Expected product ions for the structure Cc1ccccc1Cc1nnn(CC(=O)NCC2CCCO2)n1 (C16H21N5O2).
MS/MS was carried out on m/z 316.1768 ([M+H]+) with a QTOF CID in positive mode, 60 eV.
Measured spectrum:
(77.039 23) (C6H5+)
(79.055 17) (C6H7+)
(84.081 4) (C5H10N+)
(103.055 18) (C8H7+)
(105.071 100) (C8H9+)
(130.066 13)
(131.074 10)
Collision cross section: 180.0
